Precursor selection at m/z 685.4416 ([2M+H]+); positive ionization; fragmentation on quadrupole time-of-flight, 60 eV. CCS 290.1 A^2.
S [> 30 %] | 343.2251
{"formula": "C18H26N6O", "fragments": "343.2251 C18H27N6O+", "smiles": "O=C(C1CCN(c2ccc3nncn3n2)CC1)N1CCCCCCC1"}
